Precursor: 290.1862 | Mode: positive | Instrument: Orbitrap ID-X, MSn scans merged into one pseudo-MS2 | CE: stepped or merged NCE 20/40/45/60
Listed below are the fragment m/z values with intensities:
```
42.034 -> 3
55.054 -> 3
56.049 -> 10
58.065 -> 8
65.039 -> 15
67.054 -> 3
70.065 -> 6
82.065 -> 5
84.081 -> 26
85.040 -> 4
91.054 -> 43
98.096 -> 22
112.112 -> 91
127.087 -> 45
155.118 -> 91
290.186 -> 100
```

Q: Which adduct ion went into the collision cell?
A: [M+H]+
Q: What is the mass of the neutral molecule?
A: 289.1790
Q: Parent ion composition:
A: C16H24N3O2+
Q: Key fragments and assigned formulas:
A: 155.118 C8H15N2O+; 127.087 C6H11N2O+; 112.112 C7H14N+
Q: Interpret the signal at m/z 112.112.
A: C7H14N+
Q: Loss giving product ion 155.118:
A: C8H9NO
Q: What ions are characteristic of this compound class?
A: 91.054 = benzyl/tropylium, 70.065 = pyrrolinium (proline/pyrrolidine immonium)
Q: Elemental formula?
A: C16H23N3O2
Q: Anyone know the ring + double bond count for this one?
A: 7
Q: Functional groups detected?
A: amide; tertiary amine; benzene ring; pyrrolidine
Q: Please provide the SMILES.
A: CCN1CCCC1CNC(=O)C(=O)NCc1ccccc1
